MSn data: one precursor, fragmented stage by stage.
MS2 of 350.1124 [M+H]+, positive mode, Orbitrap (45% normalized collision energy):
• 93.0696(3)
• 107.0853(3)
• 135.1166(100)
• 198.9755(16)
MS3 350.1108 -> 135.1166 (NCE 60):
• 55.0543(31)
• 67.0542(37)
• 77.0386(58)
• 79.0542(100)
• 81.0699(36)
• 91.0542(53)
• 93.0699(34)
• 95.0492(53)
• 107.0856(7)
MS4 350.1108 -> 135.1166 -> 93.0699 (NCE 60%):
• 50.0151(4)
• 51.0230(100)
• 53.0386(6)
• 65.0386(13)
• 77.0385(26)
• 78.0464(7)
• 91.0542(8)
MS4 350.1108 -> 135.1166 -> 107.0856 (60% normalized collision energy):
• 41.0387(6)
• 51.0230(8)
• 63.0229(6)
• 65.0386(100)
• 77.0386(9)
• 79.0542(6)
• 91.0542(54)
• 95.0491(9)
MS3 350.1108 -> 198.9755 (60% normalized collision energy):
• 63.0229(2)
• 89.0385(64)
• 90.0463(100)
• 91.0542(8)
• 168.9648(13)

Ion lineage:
C18H25BrNO+ -(C8H10BrNO)-> C10H15+ -(C3H6)-> C7H9+
C18H25BrNO+ -(C8H10BrNO)-> C10H15+ -(C2H4)-> C8H11+
C18H25BrNO+ -(C10H17N)-> C8H8BrO+
Proposed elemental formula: C18H24BrNO. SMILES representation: COc1ccc(Br)cc1CNC12CC3CC(CC(C3)C1)C2. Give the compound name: ABMA.
